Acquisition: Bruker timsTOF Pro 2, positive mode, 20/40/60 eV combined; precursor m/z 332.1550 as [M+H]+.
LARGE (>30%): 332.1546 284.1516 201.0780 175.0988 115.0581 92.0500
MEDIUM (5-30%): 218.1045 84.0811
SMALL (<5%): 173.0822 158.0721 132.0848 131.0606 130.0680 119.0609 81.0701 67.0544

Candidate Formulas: C13H28ClFNO3P (-0.6 ppm), C16H21N5OS (+3.1 ppm), C13H27F2NO2S2 (+7.8 ppm), C16H18FN5O2 (+9.9 ppm); 43 CHNOPSFCl formulas within 10 ppm
Formula: C16H21N5OS
Precursor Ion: C16H22N5OS+
Smiles: CSC1(CNC(=O)Nc2cnn(Cc3ccccn3)c2)CCC1
